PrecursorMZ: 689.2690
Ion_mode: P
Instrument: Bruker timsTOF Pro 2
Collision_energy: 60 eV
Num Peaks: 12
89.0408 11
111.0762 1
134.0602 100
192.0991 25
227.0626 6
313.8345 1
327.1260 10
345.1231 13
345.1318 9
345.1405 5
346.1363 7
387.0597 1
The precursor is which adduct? [2M+H]+
State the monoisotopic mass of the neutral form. 344.1292
Composition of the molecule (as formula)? C19H21ClN2O2
Structure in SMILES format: CC1COC(c2ccccc2Cl)CN1C(=O)c1ccc(CN)cc1
Substance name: 1-{4-[2-(2-chlorophenyl)-5-methylmorpholine-4-carbonyl]phenyl}methanamine
